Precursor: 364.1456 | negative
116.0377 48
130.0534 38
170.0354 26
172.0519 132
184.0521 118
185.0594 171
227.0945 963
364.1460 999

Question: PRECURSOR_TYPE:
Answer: [M-H]-
Question: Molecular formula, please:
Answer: C16H23N5O3S
Question: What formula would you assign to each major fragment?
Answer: 227.0945 C12H11N4O-, 184.0521 C10H6N3O-, 172.0519 C9H6N3O-, 116.0377 C7H4N2-
Question: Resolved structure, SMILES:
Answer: CCN(CC)S(=O)(=O)N1CCN(C(=O)c2ccc3[nH]cnc3c2)CC1
Question: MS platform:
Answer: Bruker timsTOF Pro 2
Question: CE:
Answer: stepped 20/40/60 eV
Question: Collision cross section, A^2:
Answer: 191.5
